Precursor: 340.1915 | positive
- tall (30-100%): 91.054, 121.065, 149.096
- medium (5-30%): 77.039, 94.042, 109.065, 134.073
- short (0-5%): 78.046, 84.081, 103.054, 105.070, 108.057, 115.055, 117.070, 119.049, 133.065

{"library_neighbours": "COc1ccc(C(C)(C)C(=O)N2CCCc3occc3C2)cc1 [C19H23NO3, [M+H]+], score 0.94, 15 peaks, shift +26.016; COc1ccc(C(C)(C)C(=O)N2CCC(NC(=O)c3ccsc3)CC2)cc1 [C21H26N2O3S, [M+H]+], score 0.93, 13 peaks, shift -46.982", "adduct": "[M+H]+", "formula": "C21H25NO3", "fragments": "149.096 C10H13O+; 134.073 C9H10O+; 121.065 C8H9O+; 115.055 C9H7+; 109.065 C7H9O+; 94.042 C6H6O+; 91.054 C7H7+; 77.039 C6H5+", "diagnostic_ions": "91.054 = benzyl/tropylium; 77.039 = phenyl", "name": "2-(4-methoxyphenyl)-2-methyl-1-(2-phenylmorpholin-4-yl)propan-1-one", "smiles": "COc1ccc(C(C)(C)C(=O)N2CCOC(c3ccccc3)C2)cc1", "instrument": "Bruker timsTOF Pro 2", "collision_energy": "60 eV", "ccs": "179.1"}
